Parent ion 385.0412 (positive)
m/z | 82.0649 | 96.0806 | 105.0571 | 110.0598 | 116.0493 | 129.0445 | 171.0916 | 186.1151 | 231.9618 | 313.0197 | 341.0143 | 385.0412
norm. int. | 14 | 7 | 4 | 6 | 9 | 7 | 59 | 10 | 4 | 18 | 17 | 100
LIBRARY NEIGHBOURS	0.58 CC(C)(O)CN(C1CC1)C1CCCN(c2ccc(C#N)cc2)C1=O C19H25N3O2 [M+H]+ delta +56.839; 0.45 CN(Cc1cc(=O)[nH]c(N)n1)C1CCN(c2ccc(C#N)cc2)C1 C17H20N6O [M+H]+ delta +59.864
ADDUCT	[M+H]+
FORMULA	C15H17IN2O2
GROUPS	lactam, benzene ring, morpholine
NAME	1-(4-Iodophenyl)-3-morpholino-5,6-dihydropyridin-2(1H)-one
SMILES	O=C1C(N2CCOCC2)=CCCN1c1ccc(I)cc1
INSTRUMENT	Orbitrap ID-X, MSn scans merged into one pseudo-MS2
COLLISION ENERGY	merged NCE 20/40/45/60
